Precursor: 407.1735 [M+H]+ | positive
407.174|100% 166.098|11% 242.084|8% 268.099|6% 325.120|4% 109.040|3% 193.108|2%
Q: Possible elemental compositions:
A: C21H33Cl2FS (-0.4 ppm), C21H27ClN2O4 (+0.7 ppm), C20H19FN8O (-0.9 ppm), C23H18N8 (+1.9 ppm), C22H23ClN6 (-2.6 ppm); 68 CHNOPSFCl formulas within 5 ppm
Q: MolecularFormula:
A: C20H19FN8O
Q: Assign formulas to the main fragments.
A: 325.120 C16H14FN6O+, 268.099 C14H11FN5+, 242.084 C12H9FN5+, 166.098 C8H12N3O+, 109.040 C5H5N2O+
Q: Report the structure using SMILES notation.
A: Cn1ccc(C(=O)N(C)C2CN(c3ccc4nnc(-c5cccc(F)c5)n4n3)C2)n1
Q: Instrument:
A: Orbitrap ID-X
Q: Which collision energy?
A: NCE 15
